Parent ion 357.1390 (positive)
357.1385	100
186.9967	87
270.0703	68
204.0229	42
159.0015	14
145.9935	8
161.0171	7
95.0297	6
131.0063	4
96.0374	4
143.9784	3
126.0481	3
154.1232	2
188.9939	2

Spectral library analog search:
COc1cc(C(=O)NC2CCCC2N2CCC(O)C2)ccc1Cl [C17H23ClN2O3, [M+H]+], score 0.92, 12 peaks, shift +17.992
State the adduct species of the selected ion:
[M+H]+
Identify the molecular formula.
C17H22ClFN2O3
Top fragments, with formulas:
270.0703 C13H14ClFNO2+; 204.0229 C8H8ClFNO2+; 186.9967 C8H5ClFO2+; 159.0015 C7H5ClFO+; 145.9935 C6H4ClFO+
Groups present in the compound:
amide; alcohol; methoxy; tertiary amine; benzene ring; pyrrolidine; aryl fluoride
Translate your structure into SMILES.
C1CC(NC(=O)c2cc(OC)cc(Cl)c2F)C(N2CCC(O)C2)C1
Instrument:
Bruker timsTOF Pro 2
CE:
20/40/60 eV combined
Collision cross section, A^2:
183.0
